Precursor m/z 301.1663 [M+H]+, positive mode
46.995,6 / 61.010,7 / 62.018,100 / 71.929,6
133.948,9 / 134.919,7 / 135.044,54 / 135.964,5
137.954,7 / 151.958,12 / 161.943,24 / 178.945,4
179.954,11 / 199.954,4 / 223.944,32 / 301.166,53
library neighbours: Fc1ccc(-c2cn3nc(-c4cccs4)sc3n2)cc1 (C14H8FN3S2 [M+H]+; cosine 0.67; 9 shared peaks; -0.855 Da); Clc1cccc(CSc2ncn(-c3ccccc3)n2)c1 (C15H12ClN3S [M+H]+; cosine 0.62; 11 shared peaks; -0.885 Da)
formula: C16H20N4O2
rdbe: 9
name: 7-(3-METHOXYBENZOYL)-3-(PROPAN-2-YL)-5H,6H,7H,8H-[1,2,4]TRIAZOLO[4,3-A]PYRAZINE
smiles: COc1cccc(C(=O)N2CCn3c(nnc3C(C)C)C2)c1
instrument: Orbitrap ID-X
collision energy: 30% (normalized)
